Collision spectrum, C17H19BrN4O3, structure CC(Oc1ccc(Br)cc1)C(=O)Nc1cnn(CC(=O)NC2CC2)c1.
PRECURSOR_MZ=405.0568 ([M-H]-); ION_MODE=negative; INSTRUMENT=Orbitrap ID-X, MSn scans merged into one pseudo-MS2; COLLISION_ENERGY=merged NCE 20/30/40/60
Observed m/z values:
<x>78.919 143.061 169.961 170.945 222.988 234.975 249.998 333.036</x>
<RelativeIntensity>100 3 2 32 4 18 10 12</RelativeIntensity>
